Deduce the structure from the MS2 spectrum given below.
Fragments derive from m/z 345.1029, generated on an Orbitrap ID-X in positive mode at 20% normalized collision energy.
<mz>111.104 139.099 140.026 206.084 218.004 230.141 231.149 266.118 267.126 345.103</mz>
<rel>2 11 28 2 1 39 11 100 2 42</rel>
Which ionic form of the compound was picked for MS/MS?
[M+H]+
What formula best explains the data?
C15H21ClN2O3S
What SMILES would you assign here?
CC1CCN(C(=O)CN(c2ccccc2Cl)S(C)(=O)=O)CC1
